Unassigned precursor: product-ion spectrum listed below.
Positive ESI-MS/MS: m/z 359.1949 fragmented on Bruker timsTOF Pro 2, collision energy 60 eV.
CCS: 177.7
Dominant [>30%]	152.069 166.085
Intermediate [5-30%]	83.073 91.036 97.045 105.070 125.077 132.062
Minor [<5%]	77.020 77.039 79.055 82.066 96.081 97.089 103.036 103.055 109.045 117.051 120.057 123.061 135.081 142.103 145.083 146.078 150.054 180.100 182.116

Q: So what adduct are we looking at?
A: [M+H]+
Q: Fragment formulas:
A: 166.085 C7H11F3N+; 152.069 C6H9F3N+; 132.062 C6H8F2N+
Q: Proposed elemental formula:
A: C18H25F3N2O2
Q: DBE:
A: 6
Q: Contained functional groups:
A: methoxy, urea, benzene ring, piperidine, trifluoromethyl
Q: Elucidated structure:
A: COc1ccccc1CCNC(=O)N1CCC(C(F)(F)F)C(C)(C)C1
